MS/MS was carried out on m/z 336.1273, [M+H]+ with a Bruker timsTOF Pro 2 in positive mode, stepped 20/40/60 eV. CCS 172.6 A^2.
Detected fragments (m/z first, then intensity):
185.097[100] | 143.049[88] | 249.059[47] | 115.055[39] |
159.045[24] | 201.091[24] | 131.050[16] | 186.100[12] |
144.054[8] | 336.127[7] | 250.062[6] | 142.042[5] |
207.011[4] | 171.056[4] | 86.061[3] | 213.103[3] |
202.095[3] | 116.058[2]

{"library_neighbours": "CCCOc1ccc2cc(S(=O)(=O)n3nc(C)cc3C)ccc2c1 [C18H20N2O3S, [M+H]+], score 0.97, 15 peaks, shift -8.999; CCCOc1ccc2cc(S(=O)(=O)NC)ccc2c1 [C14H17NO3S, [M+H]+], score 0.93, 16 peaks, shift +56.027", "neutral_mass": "335.1191", "formula": "C17H21NO4S", "neutral_losses": "C4H9NO (morpholine) to 249.059", "groups": "sulfonamide, benzene ring, morpholine", "smiles": "CCCOc1ccc2cc(S(=O)(=O)N3CCOCC3)ccc2c1"}
